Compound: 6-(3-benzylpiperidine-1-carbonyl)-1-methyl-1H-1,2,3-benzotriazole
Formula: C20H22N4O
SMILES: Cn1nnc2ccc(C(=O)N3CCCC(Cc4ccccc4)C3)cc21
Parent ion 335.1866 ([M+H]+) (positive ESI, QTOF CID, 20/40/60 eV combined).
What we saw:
strong (>30%): 335.188 [C20H23N4O+]
medium (5-30%): 77.038 [C6H5+] 91.054 [C7H7+] 104.050 [C7H6N+] 117.070 [C9H9+] 132.047 133.064 147.080 160.051 [C8H6N3O+] 162.067 [C8H8N3O+] 189.078 [C9H9N4O+]
weak (<5%): 78.034 [C5H4N+] 79.054 [C6H7+] 106.065 [C7H8N+]
CCS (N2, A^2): 178.6
